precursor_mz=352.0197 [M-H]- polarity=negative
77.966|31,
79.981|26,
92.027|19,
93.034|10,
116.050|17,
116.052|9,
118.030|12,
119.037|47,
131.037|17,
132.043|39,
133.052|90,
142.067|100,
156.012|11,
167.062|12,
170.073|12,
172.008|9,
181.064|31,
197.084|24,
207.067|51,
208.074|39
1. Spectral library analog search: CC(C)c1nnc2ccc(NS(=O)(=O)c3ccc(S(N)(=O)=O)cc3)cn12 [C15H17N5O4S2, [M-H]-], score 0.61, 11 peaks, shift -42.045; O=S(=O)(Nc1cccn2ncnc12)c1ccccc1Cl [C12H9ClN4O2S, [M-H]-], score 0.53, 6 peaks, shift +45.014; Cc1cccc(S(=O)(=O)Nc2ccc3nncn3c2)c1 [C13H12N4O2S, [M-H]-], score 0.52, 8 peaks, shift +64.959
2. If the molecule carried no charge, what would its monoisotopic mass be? 353.0252
3. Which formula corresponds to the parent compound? C12H11N5O4S2
4. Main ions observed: 156.012 C6H6NO2S-; 133.052 C6H5N4-; 131.037 C6H3N4-; 79.981 H2NO2S-; 77.966 NO2S-
5. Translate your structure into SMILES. NS(=O)(=O)c1ccc(S(=O)(=O)Nc2ccc3nncn3c2)cc1
6. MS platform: Bruker timsTOF Pro 2
7. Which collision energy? 60 eV
8. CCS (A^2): 176.9
